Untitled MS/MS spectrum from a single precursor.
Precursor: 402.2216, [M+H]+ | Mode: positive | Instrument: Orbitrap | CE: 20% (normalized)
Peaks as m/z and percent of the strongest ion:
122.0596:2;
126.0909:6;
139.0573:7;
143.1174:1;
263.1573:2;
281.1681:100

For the [M+H]+ case the neutral comes to 402.2216 - 1.0073 = 401.2143 Da.
Mass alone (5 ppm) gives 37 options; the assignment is C22H31N3O2S, error +1.6 ppm, RDBE 9.
So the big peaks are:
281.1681 C15H25N2OS+, loss of C7H7NO
139.0573 C8H11S+, loss of C14H21N3O2
126.0909 C7H12NO+, loss of C15H20N2OS
What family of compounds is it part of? Piperidines / N-acylpiperidines
Identification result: 2-[1-(3,5-DIMETHYL-1H-PYRROLE-2-CARBONYL)PIPERIDIN-4-YL]-N-[2-METHYL-1-(THIOPHEN-2-YL)PROPYL]ACETAMIDE (C22H31N3O2S) with SMILES Cc1cc(C)c(C(=O)N2CCC(CC(=O)NC(c3cccs3)C(C)C)CC2)[nH]1.
